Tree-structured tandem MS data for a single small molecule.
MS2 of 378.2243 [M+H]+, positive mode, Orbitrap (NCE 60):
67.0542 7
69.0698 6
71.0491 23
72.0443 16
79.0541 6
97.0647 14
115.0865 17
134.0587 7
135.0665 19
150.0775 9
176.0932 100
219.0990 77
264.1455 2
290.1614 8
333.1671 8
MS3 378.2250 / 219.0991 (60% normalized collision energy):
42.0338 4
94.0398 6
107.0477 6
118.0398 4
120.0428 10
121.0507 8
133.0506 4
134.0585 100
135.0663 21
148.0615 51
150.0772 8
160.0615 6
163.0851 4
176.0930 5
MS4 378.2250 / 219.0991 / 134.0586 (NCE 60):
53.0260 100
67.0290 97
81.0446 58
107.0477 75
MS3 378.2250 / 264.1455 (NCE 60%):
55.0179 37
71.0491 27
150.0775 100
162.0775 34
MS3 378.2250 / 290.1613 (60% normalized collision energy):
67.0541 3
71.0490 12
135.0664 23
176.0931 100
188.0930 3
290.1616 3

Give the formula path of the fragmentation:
C17H28N7O3+, minus C8H17NO2 gives C9H11N6O+, minus C3H5N2O gives C6H6N4+
C17H28N7O3+, minus C5H10N2O gives C12H18N5O2+
C17H28N7O3+, minus C3H8N2O gives C14H20N5O2+
FORMULA	C17H27N7O3
SMILES	CN(C)C(=O)NCCN(C)c1ncnc2c1ncn2CC(O)C1CCCO1
